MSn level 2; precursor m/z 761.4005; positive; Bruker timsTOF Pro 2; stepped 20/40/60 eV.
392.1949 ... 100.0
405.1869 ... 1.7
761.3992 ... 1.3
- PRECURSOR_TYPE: [2M+Na]+
- Neutral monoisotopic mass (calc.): 369.2052
- Determine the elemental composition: C21H27N3O3
